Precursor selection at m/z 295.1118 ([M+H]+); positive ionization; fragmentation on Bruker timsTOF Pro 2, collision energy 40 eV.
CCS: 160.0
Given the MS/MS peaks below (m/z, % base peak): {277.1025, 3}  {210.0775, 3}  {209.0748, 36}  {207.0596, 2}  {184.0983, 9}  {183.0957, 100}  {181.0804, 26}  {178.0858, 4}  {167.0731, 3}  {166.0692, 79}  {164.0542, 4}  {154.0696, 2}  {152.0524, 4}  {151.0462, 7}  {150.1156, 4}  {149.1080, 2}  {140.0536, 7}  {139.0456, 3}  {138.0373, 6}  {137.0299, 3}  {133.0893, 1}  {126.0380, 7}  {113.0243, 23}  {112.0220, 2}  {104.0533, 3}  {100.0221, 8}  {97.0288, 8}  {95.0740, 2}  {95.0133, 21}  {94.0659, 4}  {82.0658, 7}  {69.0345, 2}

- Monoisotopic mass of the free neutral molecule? 294.1038
- Precursor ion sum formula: C14H19N2O3S+
- Main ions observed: 209.0748 C10H13N2OS+, 183.0957 C9H15N2S+, 181.0804 C9H13N2S+, 166.0692 C9H12NS+, 113.0243 C5H5O3+
- Any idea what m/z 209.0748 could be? C10H13N2OS+
- Interpret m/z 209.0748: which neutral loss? C4H6O2
- Formula: C14H18N2O3S
- Rings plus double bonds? 7
- Which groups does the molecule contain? carboxylic acid, amide, piperidine, thiazole
- Best-matching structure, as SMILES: Cc1csc(C2CCN(C(=O)C3(C(=O)O)CC3)CC2)n1
